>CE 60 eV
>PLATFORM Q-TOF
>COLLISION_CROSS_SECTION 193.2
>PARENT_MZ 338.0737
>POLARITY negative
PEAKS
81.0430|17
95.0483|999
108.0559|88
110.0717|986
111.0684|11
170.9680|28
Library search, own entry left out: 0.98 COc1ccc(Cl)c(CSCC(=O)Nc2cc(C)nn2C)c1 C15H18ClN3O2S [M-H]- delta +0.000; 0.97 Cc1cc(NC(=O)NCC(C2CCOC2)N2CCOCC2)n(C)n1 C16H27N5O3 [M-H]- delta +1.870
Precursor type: [M-H]-
Top-ranked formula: C15H18ClN3O2S
Which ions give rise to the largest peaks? 110.0717 C5H8N3-, 108.0559 C5H6N3-
Groups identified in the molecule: amide; methoxy; thioether; benzene ring; pyrazole; aryl chloride
Structure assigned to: 2-{[(3-chloro-4-methoxyphenyl)methyl]sulfanyl}-N-(1,3-dimethyl-1H-pyrazol-5-yl)acetamide
Tentative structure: COc1ccc(CSCC(=O)Nc2cc(C)nn2C)cc1Cl
